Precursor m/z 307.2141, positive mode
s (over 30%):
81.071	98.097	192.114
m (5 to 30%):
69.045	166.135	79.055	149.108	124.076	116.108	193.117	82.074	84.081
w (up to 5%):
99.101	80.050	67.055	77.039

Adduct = [M+H]+
Candidate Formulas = C13H27FN4O3 (+0.3 ppm), C14H31N2O3P (-1.3 ppm), C16H26N4O2 (+4.1 ppm), C11H27ClN8 (+6.9 ppm); 12 CHNOPSFCl formulas within 10 ppm
Formula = C16H26N4O2
Smiles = COC1CCC(NC(=O)NC2CCCCC2n2cccn2)C1
Instrument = Bruker timsTOF Pro 2
Collision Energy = 40 eV
